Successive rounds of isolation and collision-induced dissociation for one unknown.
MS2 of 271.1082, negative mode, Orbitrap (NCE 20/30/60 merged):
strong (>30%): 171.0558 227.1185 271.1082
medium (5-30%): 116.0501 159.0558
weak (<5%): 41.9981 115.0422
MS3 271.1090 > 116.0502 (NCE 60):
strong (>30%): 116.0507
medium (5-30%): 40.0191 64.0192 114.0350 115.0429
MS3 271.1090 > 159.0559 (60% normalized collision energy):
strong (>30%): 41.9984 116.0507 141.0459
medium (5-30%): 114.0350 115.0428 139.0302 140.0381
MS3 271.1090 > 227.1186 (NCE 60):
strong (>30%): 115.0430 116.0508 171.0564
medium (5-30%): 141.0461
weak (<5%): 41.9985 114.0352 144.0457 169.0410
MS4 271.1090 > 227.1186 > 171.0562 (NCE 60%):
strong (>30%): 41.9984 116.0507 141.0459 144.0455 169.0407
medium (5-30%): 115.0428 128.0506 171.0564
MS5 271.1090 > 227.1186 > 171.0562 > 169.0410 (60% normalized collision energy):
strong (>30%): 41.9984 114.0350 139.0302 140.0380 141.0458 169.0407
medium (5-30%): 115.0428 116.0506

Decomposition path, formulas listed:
C15H15N2O3- -(C7H9NO3)-> C8H6N-
C15H15N2O3- -(C6H8O2)-> C9H7N2O-
C15H15N2O3- -(CO2)-> C14H15N2O- -(C4H8)-> C10H7N2O- -(H2)-> C10H5N2O-
{"adduct": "[M-H]-", "formula": "C15H16N2O3", "smiles": "O=C(O)CC1CCCN1C(=O)c1ccc2cc[nH]c2c1"}
